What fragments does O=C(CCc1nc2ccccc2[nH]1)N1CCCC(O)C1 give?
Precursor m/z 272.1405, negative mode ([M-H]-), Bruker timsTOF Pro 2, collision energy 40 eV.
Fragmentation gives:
{"mz_values": [117.045, 130.053, 143.062, 145.077, 171.057],
 "intensity_values": [0.05, 0.05, 1.00, 0.03, 0.46],
 "label": ["C7H5N2-", "C8H6N2-", "C9H7N2-", "C9H9N2-", "C10H7N2O-"]}
